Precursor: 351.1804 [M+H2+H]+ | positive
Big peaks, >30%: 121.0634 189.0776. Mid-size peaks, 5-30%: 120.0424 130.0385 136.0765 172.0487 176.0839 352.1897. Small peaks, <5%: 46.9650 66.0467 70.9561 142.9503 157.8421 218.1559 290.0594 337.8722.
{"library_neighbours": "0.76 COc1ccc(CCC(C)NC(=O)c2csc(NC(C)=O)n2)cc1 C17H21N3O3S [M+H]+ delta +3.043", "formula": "C20H20N4O2", "rdbe": "13", "groups": "amide, methoxy, benzene ring", "smiles": "COc1ccc(C(NC(=O)c2cccc(-n3cncn3)c2)C2CC2)cc1", "instrument": "Bruker timsTOF Pro 2", "collision_energy": "20/40/60 eV combined", "ccs": "200.3"}
